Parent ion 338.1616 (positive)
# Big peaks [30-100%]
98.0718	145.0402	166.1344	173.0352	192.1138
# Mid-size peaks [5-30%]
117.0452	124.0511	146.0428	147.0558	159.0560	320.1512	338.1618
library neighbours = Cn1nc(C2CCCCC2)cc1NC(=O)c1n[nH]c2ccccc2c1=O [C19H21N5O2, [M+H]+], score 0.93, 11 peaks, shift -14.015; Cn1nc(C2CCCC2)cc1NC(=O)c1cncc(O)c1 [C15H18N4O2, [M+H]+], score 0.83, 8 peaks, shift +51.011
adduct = [M+H]+
formula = C18H19N5O2
fragments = 192.1138 C10H14N3O+, 173.0352 C9H5N2O2+, 166.1344 C9H16N3+, 145.0402 C8H5N2O+, 98.0718 C4H8N3+
name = N-(3-cyclopentyl-1-methyl-1H-pyrazol-5-yl)-4-oxo-1,4-dihydrocinnoline-3-carboxamide
smiles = Cn1nc(C2CCCC2)cc1NC(=O)c1n[nH]c2ccccc2c1=O
instrument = Bruker timsTOF Pro 2
collision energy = 40 eV
ccs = 185.8
